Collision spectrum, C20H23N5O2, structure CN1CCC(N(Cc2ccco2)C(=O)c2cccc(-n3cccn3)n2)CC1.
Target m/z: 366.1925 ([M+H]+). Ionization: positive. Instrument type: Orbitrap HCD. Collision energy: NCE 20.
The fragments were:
# large (over 30%)
81.033 [C5H5O+], 96.080 [C6H10N+], 98.096 [C6H12N+]
# medium (5 to 30%)
284.150 [C15H18N5O+], 366.192 [C20H24N5O2+]
